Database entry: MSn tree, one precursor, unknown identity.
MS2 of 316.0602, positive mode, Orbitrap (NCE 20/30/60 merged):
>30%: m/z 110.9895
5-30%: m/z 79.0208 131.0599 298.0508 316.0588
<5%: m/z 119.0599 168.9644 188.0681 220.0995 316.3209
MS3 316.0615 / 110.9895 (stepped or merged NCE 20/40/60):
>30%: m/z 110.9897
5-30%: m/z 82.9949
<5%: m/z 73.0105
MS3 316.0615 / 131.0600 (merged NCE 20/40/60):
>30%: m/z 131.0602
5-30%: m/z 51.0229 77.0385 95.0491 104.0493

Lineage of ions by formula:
C14H13F3NO2S+, minus C9H10F3NO gives C5H3OS+
Adduct: [M+H]+
Formula: C14H12F3NO2S
Smiles: O=C(NCC(O)(c1ccccc1)C(F)(F)F)c1ccsc1
